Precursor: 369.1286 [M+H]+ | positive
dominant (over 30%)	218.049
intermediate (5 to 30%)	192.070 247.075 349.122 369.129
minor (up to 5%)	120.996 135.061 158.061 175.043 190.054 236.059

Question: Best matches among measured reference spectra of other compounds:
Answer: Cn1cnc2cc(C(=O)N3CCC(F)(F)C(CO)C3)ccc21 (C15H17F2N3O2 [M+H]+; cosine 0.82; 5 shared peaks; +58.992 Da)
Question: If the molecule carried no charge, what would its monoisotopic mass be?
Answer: 368.1206
Question: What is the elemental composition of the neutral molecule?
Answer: C17H21FN2O4S
Question: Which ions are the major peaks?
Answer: 349.122 C17H21N2O4S+, 218.049 C8H12NO4S+, 192.070 C7H14NO3S+, 158.061 C10H8NO+, 135.061 C9H8F+
Question: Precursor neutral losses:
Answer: FH (hydrogen fluoride) to 349.122
Question: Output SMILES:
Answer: COC1CS(=O)(=O)C2CN(C(=O)NC3CC3(F)c3ccccc3)CC12
Question: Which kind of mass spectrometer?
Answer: Bruker timsTOF Pro 2
Question: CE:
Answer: 20 eV
Question: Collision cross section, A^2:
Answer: 176.5
